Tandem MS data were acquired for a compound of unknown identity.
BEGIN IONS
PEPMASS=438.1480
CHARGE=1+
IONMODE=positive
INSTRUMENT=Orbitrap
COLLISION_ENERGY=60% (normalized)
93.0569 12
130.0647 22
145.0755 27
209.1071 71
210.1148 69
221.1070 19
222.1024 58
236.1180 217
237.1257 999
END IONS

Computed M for [M+H]+: 438.1480 - 1.0073 = 437.1407
109 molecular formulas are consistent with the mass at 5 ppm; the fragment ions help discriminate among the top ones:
C26H20ClN5 0.0 ppm, 100%
C15H19N9O7 0.0 ppm, 100%
C23H23N3O4S -0.5 ppm, 100%
C21H17F2N7O2 -1.0 ppm, 100%
C24H16FN7O +1.6 ppm, 100%
Both C23H23N3O4S and C26H20ClN5 account for the product ions equally. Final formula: C23H23N3O4S (-0.5 ppm, RDBE 14).
MS2 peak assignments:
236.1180 C15H14N3+, loss of C8H10O4S
222.1024 C14H12N3+, loss of C9H12O4S
209.1071 C14H13N2+, loss of C9H11NO4S
The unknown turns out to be 3,4-DIMETHOXY-N-(2-METHYL-5-{7-METHYLIMIDAZO[1,2-A]PYRIDIN-2-YL}PHENYL)BENZENE-1-SULFONAMIDE; its formula is C23H23N3O4S and its SMILES is COc1ccc(S(=O)(=O)Nc2cc(-c3cn4ccc(C)cc4n3)ccc2C)cc1OC.
